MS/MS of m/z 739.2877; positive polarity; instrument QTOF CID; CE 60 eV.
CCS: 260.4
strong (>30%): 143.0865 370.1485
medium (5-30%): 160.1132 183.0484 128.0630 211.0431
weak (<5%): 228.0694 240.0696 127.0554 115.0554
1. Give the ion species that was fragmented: [2M+H]+
2. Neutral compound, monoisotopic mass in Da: 369.1399
3. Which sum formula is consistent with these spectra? C21H23NO3S
4. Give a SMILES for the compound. CCS(=O)(=O)c1cccc(CC(=O)N2CC3CCC2c2ccccc23)c1
